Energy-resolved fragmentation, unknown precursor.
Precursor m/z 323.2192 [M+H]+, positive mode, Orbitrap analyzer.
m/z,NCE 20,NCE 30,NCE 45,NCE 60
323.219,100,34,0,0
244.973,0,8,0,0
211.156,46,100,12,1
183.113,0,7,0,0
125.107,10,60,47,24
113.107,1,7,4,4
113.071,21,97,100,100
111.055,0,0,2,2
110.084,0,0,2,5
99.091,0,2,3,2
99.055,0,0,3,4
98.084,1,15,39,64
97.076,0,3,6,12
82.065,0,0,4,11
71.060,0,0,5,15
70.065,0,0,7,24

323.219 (C15H27N6O2+) dominates at low energy and 113.071 (C5H9N2O+) at high energy.
Candidate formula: C15H26N6O2. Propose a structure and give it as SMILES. CC(C)c1nc(CN2CCN(CCN3CCNC3=O)CC2)no1.
